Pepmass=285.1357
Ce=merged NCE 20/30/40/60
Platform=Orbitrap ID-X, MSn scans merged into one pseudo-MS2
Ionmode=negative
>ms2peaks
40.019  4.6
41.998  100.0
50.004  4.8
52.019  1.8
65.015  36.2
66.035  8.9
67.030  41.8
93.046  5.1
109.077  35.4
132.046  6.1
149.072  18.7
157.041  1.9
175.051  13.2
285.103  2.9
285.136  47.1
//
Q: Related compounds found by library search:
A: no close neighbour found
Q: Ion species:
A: [M-H]-
Q: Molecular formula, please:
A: C15H18N4O2
Q: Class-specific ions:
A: 41.998 = cyanate
Q: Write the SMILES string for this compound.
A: Cc1ccc(C(N)=O)cc1NC(=O)c1cnn(C(C)C)c1
